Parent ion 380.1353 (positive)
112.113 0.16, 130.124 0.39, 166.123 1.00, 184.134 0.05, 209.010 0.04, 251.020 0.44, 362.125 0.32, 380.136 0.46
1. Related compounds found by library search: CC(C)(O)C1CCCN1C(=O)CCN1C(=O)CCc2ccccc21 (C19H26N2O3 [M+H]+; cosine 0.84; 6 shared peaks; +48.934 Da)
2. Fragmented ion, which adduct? [M+H]+
3. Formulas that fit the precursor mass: C16H21ClF3N3O2 (+1.5 ppm), C13H27F2NO5S2 (-4.9 ppm), C10H24Cl2FN7O3 (-5.7 ppm), C15H29Cl2F2NOS (-9.2 ppm), C12H26ClNO10 (+9.2 ppm); 112 CHNOPSFCl formulas within 10 ppm
4. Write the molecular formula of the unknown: C16H21ClF3N3O2
5. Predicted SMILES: CC(C)(O)C1CCCN1C(=O)CCNc1ncc(C(F)(F)F)cc1Cl
6. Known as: 3-{[3-chloro-5-(trifluoromethyl)pyridin-2-yl]amino}-1-[2-(2-hydroxypropan-2-yl)pyrrolidin-1-yl]propan-1-one
7. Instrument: Bruker timsTOF Pro 2
8. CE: 20 eV
9. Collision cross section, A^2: 185.2
